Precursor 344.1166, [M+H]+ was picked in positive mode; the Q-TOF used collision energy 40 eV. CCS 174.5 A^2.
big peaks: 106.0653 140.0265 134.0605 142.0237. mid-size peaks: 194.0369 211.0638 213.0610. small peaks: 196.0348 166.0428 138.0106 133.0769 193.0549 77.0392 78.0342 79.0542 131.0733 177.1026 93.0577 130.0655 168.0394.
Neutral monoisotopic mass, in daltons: 343.1088
PRECURSOR_FORMULA: C18H19ClN3O2+
Which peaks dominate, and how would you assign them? 140.0265 C7H7ClN+; 134.0605 C8H8NO+; 106.0653 C7H8N+
Formula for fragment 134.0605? C8H8NO+
m/z 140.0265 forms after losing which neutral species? C11H12N2O2
What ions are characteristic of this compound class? 77.0392 = phenyl
Q: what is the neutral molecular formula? C18H18ClN3O2
Degree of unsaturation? 11
Substructure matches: amide, lactam, benzene ring, pyridine, aryl chloride
Canonical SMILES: O=C(CCc1ccncc1)NC1CCN(c2ccc(Cl)cc2)C1=O
